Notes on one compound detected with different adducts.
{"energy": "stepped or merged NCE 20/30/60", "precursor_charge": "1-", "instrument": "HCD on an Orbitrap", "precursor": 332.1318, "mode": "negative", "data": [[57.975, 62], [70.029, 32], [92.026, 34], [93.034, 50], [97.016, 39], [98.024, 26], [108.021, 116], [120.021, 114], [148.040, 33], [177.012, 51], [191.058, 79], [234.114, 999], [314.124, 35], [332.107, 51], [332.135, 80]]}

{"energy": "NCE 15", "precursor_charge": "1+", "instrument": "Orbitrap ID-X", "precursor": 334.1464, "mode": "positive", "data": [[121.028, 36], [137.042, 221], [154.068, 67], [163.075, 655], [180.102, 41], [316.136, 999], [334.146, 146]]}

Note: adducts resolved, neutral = 333.1391 from 332.1318 as [M-H]-; 333.1391 from 334.1464 as [M+H]+.
Neutral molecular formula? C18H23NO3S. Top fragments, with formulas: from the [M+H]+ precursor, 316.136 C18H22NO2S+; 180.102 C10H14NO2+; 163.075 C10H11O2+; 154.068 C8H12NS+; 137.042 C8H9S+. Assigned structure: CC(C)Oc1ccc(C(=O)NCC(C)(O)Cc2ccsc2)cc1. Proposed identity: N-{2-hydroxy-2-[(thiophen-3-yl)methyl]propyl}-4-(propan-2-yloxy)benzamide.
